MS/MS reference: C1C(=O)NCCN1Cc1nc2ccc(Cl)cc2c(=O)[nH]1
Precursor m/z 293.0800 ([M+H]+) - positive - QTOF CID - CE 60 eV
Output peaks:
         m/z  intensidade   atribuição
     68.0499            3       C4H6N+
     71.0609            3      C3H7N2+
     85.0766          100      C4H9N2+
     90.0339            3
    111.0011            5
    113.0722            8     C5H9N2O+
    138.0108            3
    163.0071            7    C8H4ClN2+
    163.9909            8    C8H3ClNO+
    164.0024            2
    166.0059            7
    181.0176           13   C8H6ClN2O+
    183.0104            3
Collision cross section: 167.9
